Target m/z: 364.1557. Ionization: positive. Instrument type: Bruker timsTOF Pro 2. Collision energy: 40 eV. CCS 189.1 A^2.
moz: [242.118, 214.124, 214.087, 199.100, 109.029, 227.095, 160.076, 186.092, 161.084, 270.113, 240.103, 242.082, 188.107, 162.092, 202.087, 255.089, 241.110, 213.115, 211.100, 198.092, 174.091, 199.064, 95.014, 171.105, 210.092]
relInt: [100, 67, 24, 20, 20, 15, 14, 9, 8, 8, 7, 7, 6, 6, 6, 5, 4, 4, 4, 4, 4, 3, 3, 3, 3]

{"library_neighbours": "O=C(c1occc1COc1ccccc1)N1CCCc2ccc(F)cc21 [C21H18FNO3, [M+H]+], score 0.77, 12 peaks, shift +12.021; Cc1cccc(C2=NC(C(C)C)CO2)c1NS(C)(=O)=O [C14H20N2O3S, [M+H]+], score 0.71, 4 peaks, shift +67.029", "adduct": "[M+H]+", "candidate_formulas": "C11H26FN3O7S (+2.4 ppm), C22H21NO4 (+3.8 ppm), C12H22ClF4N5O (+9.7 ppm); 74 CHNOPSFCl formulas within 10 ppm", "formula": "C22H21NO4", "smiles": "COc1ccc2c(c1)CCCN2C(=O)c1occc1COc1ccccc1"}
